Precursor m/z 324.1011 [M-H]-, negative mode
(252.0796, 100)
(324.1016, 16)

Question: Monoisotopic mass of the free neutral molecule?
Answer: 325.1081
Question: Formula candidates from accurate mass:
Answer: C16H20ClNO4 (+0.9 ppm), C14H19N3O4S (-3.8 ppm), C8H18F3N3O7 (-4.0 ppm), C14H17ClFN5O (-6.7 ppm), C10H18F2N5O3P (-9.7 ppm); 56 CHNOPSFCl formulas within 10 ppm
Question: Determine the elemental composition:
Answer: C16H20ClNO4
Question: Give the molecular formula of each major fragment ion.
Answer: 252.0796 C13H15ClNO2-
Question: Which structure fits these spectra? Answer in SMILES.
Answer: Cc1c(Cl)cccc1C(=O)N(CCC(=O)O)CC1CCCO1
Question: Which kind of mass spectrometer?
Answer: Bruker timsTOF Pro 2
Question: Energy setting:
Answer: 20 eV
Question: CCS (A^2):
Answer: 178.6
